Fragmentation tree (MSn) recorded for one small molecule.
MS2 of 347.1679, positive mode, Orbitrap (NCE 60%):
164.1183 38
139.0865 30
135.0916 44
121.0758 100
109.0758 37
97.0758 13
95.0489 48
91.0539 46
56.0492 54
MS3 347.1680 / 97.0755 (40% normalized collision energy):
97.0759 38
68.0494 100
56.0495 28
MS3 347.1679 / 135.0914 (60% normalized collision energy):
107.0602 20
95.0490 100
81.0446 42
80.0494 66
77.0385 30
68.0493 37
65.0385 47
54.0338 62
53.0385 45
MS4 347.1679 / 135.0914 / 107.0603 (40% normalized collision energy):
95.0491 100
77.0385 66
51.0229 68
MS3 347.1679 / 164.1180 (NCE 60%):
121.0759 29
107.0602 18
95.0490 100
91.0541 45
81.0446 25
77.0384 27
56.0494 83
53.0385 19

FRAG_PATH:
C18H21F2N4O+, minus C10H10F2N2O gives C8H11N2+, minus C2H4 gives C6H7N2+
C18H21F2N4O+, minus C9H7F2NO gives C9H14N3+
1. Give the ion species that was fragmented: [M+H]+
2. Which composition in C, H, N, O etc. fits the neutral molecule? C18H20F2N4O
3. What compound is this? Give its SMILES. O=C(NC(c1ccccc1)C(F)F)N1CCn2nc(C3CC3)cc2C1
